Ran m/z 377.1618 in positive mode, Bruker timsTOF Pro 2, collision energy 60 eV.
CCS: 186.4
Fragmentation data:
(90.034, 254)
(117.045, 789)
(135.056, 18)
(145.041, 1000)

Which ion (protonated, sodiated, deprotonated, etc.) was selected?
[M+H]+
Provide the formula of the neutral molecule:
C21H20N4O3
Annotated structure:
O=C1COCC(CC2CN(C(=O)c3ccc4[nH]ncc4c3)c3ccccc32)N1
